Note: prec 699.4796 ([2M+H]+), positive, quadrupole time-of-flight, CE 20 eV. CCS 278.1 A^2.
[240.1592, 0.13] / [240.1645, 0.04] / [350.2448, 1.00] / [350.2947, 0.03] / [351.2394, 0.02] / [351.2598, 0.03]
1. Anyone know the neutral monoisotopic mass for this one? 349.2365
2. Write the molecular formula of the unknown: C19H31N3O3
3. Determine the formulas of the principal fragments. 350.2448 C19H32N3O3+, 240.1592 C13H22NO3+
4. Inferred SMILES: Cc1nn(C)c(C)c1C1CCCN1C(=O)C(C)OCC1CCCCO1
